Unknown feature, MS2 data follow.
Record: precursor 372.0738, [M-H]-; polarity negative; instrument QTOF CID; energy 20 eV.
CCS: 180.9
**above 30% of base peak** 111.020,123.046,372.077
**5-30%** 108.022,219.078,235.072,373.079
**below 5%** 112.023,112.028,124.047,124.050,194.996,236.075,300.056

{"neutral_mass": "373.0829", "precursor_ion": "C18H15ClN3O4-", "fragments": "123.046 C7H7O2-", "formula": "C18H16ClN3O4", "rdbe": "12", "groups": "amide; methoxy; benzene ring; aryl chloride", "smiles": "COc1ccccc1OC(C)C(=O)Nc1nonc1-c1ccc(Cl)cc1"}
